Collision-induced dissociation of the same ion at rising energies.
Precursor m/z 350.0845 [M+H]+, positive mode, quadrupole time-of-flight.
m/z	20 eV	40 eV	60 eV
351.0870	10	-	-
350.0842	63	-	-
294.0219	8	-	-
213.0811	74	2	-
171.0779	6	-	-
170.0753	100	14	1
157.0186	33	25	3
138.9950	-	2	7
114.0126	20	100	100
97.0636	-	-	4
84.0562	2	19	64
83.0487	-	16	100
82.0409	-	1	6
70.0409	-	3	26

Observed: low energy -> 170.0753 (C7H12N3S+) base peak; high energy -> 114.0126 (C3H4N3S+) base peak.
Q: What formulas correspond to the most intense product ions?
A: 170.0753 C7H12N3S+, 114.0126 C3H4N3S+, 84.0562 C3H6N3+, 70.0409 C2H4N3+
Q: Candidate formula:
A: C15H16ClN5OS
Q: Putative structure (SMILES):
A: CC(C)Cn1ncnc1CSc1nnc(-c2ccccc2Cl)o1
